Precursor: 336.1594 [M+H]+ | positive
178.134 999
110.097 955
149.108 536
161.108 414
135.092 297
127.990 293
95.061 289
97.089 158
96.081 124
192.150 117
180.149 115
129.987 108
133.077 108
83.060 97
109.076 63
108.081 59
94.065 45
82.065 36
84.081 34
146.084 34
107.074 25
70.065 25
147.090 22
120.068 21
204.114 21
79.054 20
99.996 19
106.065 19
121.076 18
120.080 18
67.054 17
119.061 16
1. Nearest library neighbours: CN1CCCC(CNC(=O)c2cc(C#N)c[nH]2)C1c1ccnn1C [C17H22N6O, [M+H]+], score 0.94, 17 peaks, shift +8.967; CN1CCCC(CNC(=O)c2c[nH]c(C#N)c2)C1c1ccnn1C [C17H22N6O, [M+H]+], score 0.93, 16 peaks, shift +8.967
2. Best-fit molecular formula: C16H22ClN5O
3. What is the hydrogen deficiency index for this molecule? 8
4. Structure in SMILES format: CN1CCCC(CNC(=O)c2cc(Cl)c[nH]2)C1c1ccnn1C
5. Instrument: Bruker timsTOF Pro 2
6. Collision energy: 40 eV
7. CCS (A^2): 183.3
